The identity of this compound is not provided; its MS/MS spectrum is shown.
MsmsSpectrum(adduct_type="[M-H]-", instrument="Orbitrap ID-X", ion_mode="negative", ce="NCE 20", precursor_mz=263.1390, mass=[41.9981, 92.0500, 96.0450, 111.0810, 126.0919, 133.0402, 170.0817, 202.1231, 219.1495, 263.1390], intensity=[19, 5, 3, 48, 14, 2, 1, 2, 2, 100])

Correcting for [M-H]-, the parent compound comes out at 263.1390 + 1.0073 = 264.1463 Da.
The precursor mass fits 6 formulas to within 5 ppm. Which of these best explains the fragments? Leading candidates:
C8H21N6O2P -0.3 ppm, 92%
C9H21ClN6O -1.0 ppm, 87%
C7H17FN8O2 +1.6 ppm, 92%
C12H22F2N2S -3.4 ppm, 6%
C14H20N2O3 -4.2 ppm, 100%
Result: C14H20N2O3 explains the most MS/MS signal at -4.2 ppm, RDBE 6.
Fragment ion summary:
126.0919 C7H12NO-, loss of C7H7NO2
111.0810 C7H11O-, loss of C7H8N2O2
92.0500 C6H6N-, loss of C8H13NO3
41.9981 CNO-, loss of C13H19NO2; cyanate
Substructures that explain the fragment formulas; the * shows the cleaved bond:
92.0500 *Nc1ccccc1
Everything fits Vorinostat, C14H20N2O3, SMILES O=C(CCCCCCC(=O)Nc1ccccc1)NO.
